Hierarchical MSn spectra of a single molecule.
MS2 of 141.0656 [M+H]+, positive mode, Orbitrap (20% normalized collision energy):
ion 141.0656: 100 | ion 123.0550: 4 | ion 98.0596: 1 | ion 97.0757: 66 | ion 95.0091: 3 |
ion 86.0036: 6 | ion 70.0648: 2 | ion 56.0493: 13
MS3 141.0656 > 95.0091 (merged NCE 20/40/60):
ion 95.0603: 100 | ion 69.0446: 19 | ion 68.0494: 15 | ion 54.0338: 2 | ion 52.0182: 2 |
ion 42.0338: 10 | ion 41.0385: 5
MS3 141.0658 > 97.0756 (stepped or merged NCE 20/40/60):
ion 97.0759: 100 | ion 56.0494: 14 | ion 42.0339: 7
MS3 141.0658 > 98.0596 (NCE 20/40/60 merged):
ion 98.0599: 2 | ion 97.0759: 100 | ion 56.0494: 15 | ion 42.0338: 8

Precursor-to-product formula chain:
C6H9N2O2+ -(CO2)-> C5H9N2+
C6H9N2O2+ -(CHNO)-> C5H8NO+
Formula	C6H8N2O2
Smiles	Cc1c(C(=O)O)cnn1C
Name	1,5-Dimethyl-1H-pyrazole-4-carboxylic acid
